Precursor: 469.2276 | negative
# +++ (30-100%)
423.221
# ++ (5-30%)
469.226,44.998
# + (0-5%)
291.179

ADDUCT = [M+HCOO]-
NEUTRAL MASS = 424.2308
FORMULA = C19H36O10
PRECURSOR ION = C20H37O12-
FRAGMENTS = 423.221 C19H35O10-, 291.179 C14H27O6-, 44.998 CHO2-
NEUTRAL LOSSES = CH2O2 (formic acid from the adduct) to 423.221
CLASS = Fatty acyl glycosides
NP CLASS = Fatty acids / Fatty acyl glycosides
GROUPS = alcohol, glycoside, long alkyl chain
SMILES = CCCCCCCCOC1OC(COC2OCC(O)C(O)C2O)C(O)C(O)C1O
NAME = (2R,3R,4S,5S,6R)-2-octoxy-6-[[(2S,3R,4S,5R)-3,4,5-trihydroxyoxan-2-yl]oxymethyl]oxane-3,4,5-triol
MAIN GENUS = Rhodiola
INSTRUMENT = Orbitrap ID-X
COLLISION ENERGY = 15% (normalized)
